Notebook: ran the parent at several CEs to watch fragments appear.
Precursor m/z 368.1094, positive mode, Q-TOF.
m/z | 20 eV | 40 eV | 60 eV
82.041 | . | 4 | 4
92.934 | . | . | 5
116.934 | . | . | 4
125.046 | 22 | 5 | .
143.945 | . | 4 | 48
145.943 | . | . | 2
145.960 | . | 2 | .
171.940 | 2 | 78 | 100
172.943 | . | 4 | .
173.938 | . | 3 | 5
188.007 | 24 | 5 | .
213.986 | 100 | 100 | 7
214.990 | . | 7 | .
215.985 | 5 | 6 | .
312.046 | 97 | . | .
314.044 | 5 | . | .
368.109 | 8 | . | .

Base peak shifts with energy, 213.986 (C8H9BrNO+) first, then 171.940 (C5H3BrNO+) at the top of the ramp.
{"adduct": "[M+H]+", "fragments": "312.046 C11H15BrN5O+; 213.986 C8H9BrNO+; 188.007 C7H11BrN+; 171.940 C5H3BrNO+; 143.945 C4H3BrN+; 125.046 C4H5N4O+", "formula": "C15H22BrN5O", "smiles": "CC(C)n1cc(Br)cc1C(=O)NCc1ncnn1C(C)(C)C"}
